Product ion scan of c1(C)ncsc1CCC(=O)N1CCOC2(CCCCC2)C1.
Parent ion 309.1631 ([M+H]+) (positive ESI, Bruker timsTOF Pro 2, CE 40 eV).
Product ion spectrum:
- 67.0552   7 [C5H7+]
- 70.0297   3 [C3H4NO+]
- 74.0608   9 [C3H8NO+]
- 93.0707   6 [C7H9+]
- 95.0864   73 [C7H11+]
- 110.0608   12 [C6H8NO+]
- 112.0221   100 [C5H6NS+]
- 113.0968   8 [C7H13O+]
- 114.0374   3 [C5H8NS+]
- 126.0378   21 [C6H8NS+]
- 138.1288   4 [C9H16N+]
- 154.0326   70 [C7H8NOS+]
- 154.1231   3 [C9H16NO+]
- 156.1388   99 [C9H18NO+]
- 172.0433   12
- 197.0750   8 [C9H13N2OS+]
- 198.0595   11 [C9H12NO2S+]
- 215.0856   33 [C9H15N2O2S+]
- 227.0856   3 [C10H15N2O2S+]
- 309.1640   26 [C16H25N2O2S+]
